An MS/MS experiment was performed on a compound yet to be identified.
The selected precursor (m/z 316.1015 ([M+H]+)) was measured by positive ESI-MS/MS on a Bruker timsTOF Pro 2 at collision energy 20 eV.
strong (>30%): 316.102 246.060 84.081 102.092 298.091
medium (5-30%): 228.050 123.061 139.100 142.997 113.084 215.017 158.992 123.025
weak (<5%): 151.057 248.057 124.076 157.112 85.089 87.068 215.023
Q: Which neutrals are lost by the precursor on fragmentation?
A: H2O (water) to 298.091
Q: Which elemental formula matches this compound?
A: C14H18FNO4S
Q: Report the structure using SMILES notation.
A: CC(C(=O)N(C)C1CC(O)C1)S(=O)(=O)c1ccc(F)cc1
Q: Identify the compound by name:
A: 2-(4-fluorobenzenesulfonyl)-N-(3-hydroxycyclobutyl)-N-methylpropanamide
